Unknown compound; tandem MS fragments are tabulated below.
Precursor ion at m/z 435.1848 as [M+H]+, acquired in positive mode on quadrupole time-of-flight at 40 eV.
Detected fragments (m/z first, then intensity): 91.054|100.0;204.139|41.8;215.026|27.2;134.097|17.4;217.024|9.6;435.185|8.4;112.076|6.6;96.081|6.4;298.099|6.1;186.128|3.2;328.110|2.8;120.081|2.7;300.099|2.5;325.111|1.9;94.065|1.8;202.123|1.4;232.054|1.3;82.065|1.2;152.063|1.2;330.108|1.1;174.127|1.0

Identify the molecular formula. C26H27ClN2O2
Proposed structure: O=C(NC1CCN(Cc2ccccc2)CC1CO)c1cc(-c2ccccc2)ccc1Cl
